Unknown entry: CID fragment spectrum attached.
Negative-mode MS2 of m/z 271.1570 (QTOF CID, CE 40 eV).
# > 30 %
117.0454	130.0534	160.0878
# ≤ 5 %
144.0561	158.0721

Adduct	[M-H]-
Neutral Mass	272.1637
Precursor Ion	C15H19N4O-
Formula	C15H20N4O
Groups	urea; benzene ring; imidazole
Smiles	CN(Cc1nc2ccccc2[nH]1)C(=O)NC1CCCC1
Name	3-[(1H-1,3-benzodiazol-2-yl)methyl]-1-cyclopentyl-3-methylurea
